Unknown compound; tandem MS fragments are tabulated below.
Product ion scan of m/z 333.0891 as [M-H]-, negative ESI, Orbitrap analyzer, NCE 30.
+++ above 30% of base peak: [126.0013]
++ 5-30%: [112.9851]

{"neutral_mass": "334.0963", "precursor_ion": "C14H16F3N2O2S-", "fragments": "126.0013 C5H4NOS-", "formula": "C14H17F3N2O2S", "rdbe": "6", "groups": "amide, thiophene, trifluoromethyl", "smiles": "NC(=O)c1ccc(C(=O)NCC2CCC(C(F)(F)F)CC2)s1"}
